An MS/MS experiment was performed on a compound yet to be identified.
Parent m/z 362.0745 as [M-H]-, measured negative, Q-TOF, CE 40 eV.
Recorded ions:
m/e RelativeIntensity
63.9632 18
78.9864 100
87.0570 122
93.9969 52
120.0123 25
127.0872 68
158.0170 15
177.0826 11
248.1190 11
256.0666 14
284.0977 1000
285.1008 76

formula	C14H19ClFN3O3S
name	N-[1-(3-chloro-4-fluorophenyl)pyrrolidin-3-yl]-2-methanesulfonamidopropanamide
smiles	c1(Cl)cc(N2CCC(NC(=O)C(C)NS(C)(=O)=O)C2)ccc1F
